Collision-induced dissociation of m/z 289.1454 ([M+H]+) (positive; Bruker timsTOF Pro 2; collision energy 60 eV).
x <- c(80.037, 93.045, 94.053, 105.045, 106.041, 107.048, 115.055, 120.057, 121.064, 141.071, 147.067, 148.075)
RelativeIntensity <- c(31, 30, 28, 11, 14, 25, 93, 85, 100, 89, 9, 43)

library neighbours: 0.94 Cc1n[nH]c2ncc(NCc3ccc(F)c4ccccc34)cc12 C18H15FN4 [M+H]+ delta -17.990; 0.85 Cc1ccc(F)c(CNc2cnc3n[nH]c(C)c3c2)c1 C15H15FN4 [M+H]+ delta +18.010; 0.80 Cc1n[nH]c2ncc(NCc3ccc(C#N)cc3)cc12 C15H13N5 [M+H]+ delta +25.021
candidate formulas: C18H16N4 (+2.2 ppm), C14H24O4S (-4.9 ppm), C9H19F3N4O3 (-9.7 ppm); 24 CHNOPSFCl formulas within 10 ppm
formula: C18H16N4
smiles: n1cc(NCc2cccc3ccccc23)cc2c(C)n[nH]c12
